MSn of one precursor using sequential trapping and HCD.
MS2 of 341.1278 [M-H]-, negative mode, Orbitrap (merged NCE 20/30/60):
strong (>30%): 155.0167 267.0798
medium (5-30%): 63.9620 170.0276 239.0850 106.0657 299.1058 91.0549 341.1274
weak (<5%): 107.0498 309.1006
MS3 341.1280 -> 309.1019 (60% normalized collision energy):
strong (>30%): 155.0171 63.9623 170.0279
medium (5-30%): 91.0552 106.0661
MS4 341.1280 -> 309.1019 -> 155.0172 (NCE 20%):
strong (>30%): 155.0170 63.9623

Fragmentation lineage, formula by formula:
C14H21N4O4S- -(CH4O)-> C13H17N4O3S- -(C6H10N4O)-> C7H7O2S-
What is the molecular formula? C14H22N4O4S. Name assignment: Tame. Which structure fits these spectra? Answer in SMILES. COC(=O)C(CCCN=C(N)N)NS(=O)(=O)c1ccc(C)cc1.
